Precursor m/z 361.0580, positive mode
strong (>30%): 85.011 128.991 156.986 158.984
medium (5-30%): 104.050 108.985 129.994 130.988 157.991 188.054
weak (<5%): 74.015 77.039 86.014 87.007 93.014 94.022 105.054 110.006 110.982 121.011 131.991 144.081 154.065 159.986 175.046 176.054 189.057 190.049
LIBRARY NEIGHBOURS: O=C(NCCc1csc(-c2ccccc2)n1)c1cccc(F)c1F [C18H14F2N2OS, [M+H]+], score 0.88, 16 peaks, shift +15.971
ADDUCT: [M+H]+
CANDIDATE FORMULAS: C18H14ClFN2OS (+2.2 ppm), C10H10ClFN8O4 (+2.7 ppm), C12H10F2N4O7 (-2.9 ppm), C10H18ClN2O8P (+5.0 ppm), C14H10FN6O3P (-8.0 ppm); 156 CHNOPSFCl formulas within 10 ppm
FORMULA: C18H14ClFN2OS
PRECURSOR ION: C18H15ClFN2OS+
GROUPS: amide; benzene ring; thiazole; aryl fluoride; aryl chloride
SMILES: O=C(NCCc1csc(-c2ccccc2)n1)c1cccc(Cl)c1F
INSTRUMENT: Bruker timsTOF Pro 2
COLLISION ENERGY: 60 eV
CCS: 180.7
